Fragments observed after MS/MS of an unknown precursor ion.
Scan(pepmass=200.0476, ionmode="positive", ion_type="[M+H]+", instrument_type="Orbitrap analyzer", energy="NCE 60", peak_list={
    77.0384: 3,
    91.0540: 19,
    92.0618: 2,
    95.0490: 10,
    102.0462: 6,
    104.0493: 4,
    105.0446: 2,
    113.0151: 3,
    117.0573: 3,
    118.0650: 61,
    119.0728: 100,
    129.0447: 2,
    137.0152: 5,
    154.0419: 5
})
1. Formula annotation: C9H10ClNO2
2. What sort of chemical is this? Organic acids and derivatives > Carboxylic acids and derivatives > Amino acids, peptides, and analogues
3. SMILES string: O=C(O)C(N)Cc1ccc(Cl)cc1
4. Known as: Fenclonine
